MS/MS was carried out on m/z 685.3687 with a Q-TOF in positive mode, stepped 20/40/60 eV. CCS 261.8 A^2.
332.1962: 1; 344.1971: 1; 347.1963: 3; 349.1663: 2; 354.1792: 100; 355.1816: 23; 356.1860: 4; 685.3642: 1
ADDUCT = [2M+Na]+
FORMULA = C18H25N3O3
